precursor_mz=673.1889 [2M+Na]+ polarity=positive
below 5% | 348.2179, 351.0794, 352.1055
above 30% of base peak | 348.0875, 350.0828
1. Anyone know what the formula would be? C18H16ClN3O
2. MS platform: Bruker timsTOF Pro 2
3. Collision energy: stepped 20/40/60 eV
